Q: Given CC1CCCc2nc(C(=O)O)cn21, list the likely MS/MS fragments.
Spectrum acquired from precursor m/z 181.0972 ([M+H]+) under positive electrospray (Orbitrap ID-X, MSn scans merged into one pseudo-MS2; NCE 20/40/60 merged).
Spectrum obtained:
52.018 (21); 66.034 (22); 106.052 (16) "C6H6N2+"; 121.039 (20) "C6H5N2O+"; 121.076 (19) "C7H9N2+"; 125.034 (17) "C5H5N2O2+"
139.050 (21) "C6H7N2O2+"; 181.098 (100) "C9H13N2O2+"
